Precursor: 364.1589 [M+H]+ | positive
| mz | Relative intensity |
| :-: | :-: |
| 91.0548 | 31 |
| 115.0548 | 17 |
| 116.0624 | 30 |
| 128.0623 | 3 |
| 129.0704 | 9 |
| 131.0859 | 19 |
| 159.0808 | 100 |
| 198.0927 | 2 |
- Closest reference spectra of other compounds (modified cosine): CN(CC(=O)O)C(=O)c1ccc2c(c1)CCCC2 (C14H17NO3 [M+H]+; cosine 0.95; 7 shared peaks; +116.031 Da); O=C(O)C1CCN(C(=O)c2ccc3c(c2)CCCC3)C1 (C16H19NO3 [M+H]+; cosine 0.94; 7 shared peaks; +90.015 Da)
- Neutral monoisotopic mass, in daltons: 363.1504
- Which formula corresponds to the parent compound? C19H25NO4S
- Suggested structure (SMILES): C1CC(N(CCC)C(=O)Cc2coc3c(C)c(C)ccc23)CS1(=O)=O
- Instrument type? Bruker timsTOF Pro 2
- Collision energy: 60 eV
- CCS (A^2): 186.9
